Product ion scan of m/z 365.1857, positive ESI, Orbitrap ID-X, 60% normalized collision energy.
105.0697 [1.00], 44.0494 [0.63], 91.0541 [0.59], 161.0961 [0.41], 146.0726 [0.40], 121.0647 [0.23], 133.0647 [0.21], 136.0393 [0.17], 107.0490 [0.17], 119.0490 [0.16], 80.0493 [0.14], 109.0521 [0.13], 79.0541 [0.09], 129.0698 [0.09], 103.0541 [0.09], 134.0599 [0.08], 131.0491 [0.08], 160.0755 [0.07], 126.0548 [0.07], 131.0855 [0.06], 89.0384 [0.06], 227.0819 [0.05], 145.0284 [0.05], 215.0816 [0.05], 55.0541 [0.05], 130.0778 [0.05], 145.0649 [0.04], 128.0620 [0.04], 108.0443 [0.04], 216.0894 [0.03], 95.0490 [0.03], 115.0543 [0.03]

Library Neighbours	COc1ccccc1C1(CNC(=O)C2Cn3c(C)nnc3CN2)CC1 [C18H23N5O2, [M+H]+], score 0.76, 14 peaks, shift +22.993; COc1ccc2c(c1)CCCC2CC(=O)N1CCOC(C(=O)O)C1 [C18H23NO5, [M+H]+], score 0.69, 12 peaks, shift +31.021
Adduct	[M+H]+
Neutral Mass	364.1787
Formula	C22H24N2O3
Precursor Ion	C22H25N2O3+
Smiles	COc1ccccc1C1(CNC(=O)C2CN(C)C(=O)c3ccccc32)CC1
